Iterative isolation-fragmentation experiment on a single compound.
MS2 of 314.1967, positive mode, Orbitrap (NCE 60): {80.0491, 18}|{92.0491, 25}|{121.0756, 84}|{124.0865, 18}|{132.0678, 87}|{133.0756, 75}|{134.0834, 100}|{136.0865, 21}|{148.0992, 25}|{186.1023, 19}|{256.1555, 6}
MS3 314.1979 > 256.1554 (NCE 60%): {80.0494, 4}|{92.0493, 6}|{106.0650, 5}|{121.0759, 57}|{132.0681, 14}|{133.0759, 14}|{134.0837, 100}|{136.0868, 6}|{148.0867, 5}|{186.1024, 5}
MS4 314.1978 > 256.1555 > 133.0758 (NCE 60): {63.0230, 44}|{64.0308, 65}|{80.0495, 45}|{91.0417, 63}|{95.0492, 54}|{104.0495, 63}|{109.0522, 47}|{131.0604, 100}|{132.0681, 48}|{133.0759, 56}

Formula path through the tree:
C17H24N5O+ -(C3H6O)-> C14H18N5+ -(C6H9N3)-> C8H9N2+
Adduct: [M+H]+
Formula: C17H23N5O
Smiles: N(Cc1ccnc(N2CCOC(C)C2)c1)c1ncc(C)c(C)n1
